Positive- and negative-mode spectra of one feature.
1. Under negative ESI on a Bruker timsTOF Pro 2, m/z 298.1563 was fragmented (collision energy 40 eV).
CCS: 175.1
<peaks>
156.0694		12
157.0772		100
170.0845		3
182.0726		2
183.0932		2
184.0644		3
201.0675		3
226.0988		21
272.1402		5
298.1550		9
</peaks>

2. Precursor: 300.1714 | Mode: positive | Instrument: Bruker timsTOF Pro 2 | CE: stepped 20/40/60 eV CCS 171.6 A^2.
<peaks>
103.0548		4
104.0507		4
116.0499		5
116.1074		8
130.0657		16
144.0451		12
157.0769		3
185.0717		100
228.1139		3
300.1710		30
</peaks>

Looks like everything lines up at 299.1636 from 298.1563 as [M-H]-; 299.1641 from 300.1714 as [M+H]+ neutral.
1. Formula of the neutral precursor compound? C17H21N3O2
2. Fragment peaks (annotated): from the [M+H]+ precursor, 185.0717 C11H9N2O+; 157.0769 C10H9N2+; 116.1074 C6H14NO+; 104.0507 C7H6N+
3. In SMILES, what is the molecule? Cc1[nH]c(-c2ccccc2)nc1C(=O)N1CCOCCC1C
